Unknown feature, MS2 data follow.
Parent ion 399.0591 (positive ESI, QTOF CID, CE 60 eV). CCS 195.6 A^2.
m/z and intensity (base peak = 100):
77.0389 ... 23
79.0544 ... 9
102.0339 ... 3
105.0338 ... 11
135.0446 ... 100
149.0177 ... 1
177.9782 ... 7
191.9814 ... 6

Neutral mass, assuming [M+H]+: 399.0591 - 1.0073 = 398.0518 Da.
Of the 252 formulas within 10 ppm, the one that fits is C18H14N4O3S2 (+2.7 ppm, RDBE 14).
Annotated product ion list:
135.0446 C8H7O2+, loss of C10H8N4OS2; methylenedioxybenzyl or methoxybenzoyl
105.0338 C7H5O+, loss of C11H10N4O2S2
79.0544 C6H7+, loss of C12H8N4O3S2
77.0389 C6H5+, loss of C12H10N4O3S2; phenyl
Observed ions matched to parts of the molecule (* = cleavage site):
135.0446 *Cc1ccc2c(c1)OCO2
Pretty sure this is O=C(CSc1nnc2sc3ccccc3n12)NCc1ccc2c(c1)OCO2 - formula checks out as C18H14N4O3S2.
